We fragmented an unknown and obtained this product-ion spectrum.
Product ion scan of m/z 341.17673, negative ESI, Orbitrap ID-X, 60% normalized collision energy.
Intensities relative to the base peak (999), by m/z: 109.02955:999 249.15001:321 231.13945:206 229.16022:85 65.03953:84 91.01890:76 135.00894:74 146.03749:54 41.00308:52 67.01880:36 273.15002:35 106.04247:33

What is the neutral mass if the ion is [M-H]-? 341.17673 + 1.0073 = 342.1840 Da.
Mass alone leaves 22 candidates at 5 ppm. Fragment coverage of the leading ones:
C14H26N6O2S +0.6 ppm, 65%
C18H27FO5 -0.7 ppm, 98%
C12H28FN4O4P +2.3 ppm, 44%
C21H26O4 +2.6 ppm, 100%
C11H24F2N6O4 +3.8 ppm, 44%
Equal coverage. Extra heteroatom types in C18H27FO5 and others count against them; C21H26O4 stands (+2.6 ppm, RDBE 9).
The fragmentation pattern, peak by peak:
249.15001 C15H21O3-, loss of C6H4O
231.13945 C15H19O2-, loss of C6H6O2
146.03749 C9H6O2-, loss of C12H19O2
135.00894 C7H3O3-, loss of C14H22O
109.02955 C6H5O2-, loss of C15H20O2
91.01890 C6H3O-, loss of C15H22O3
67.01880 C4H3O-, loss of C17H22O3
65.03953 C5H5-, loss of C16H20O4
41.00308 C2HO-, loss of C19H24O3
Spectrum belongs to Malabaricone B (C21H26O4); structure given as O=C(CCCCCCCCc1ccc(O)cc1)c1c(O)cccc1O.
Predicted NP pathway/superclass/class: Polyketides / Aromatic polyketides / Catechols with side chains
Where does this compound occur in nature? Myristica malabarica, Myristica fragrans, Myristica dactyloides and others
